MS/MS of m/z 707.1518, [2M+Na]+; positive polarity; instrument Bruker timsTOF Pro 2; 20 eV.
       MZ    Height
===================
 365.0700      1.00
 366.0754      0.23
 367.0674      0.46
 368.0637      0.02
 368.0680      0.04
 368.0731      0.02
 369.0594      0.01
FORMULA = C15H19ClN2O3S
